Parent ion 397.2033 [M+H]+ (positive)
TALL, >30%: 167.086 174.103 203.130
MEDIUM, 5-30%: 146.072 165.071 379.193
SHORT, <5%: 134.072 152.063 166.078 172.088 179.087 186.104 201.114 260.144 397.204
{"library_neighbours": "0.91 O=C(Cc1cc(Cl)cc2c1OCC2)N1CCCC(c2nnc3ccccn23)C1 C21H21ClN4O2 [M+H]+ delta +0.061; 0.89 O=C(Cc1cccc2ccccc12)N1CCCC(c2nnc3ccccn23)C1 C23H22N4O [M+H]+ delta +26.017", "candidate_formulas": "C24H29ClN2O (-2.1 ppm), C25H24N4O (+2.6 ppm), C21H29FO6 (+3.0 ppm), C16H30ClFN4O4 (+5.2 ppm); 80 CHNOPSFCl formulas within 10 ppm", "formula": "C25H24N4O", "fragments": "203.130 C11H15N4+, 174.103 C10H12N3+, 167.086 C13H11+", "smiles": "O=C(C(c1ccccc1)c1ccccc1)N1CCCC(c2nnc3ccccn23)C1", "name": "2,2-diphenyl-1-(3-{[1,2,4]triazolo[4,3-a]pyridin-3-yl}piperidin-1-yl)ethan-1-one", "instrument": "Bruker timsTOF Pro 2", "collision_energy": "40 eV", "ccs": "189.3"}
